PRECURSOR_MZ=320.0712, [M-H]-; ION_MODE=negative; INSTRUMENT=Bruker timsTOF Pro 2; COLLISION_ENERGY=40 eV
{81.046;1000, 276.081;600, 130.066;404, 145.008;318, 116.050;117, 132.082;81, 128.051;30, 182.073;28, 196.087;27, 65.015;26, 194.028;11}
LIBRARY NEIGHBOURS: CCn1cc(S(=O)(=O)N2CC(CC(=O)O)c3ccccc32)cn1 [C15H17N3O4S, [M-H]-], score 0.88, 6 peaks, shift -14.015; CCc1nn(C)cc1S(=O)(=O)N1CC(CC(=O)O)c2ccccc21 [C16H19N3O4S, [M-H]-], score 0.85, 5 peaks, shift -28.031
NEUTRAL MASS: 321.0783
FORMULA: C14H15N3O4S
FRAGMENTS: 276.081 C13H14N3O2S-; 145.008 C4H5N2O2S-; 130.066 C9H8N-; 116.050 C8H6N-; 81.046 C4H5N2-
GROUPS: carboxylic acid; aniline nitrogen; sulfonamide; benzene ring; pyrazole
SMILES: O=S(=O)(c1ccn(C)n1)N1CC(CC(=O)O)c2ccccc21
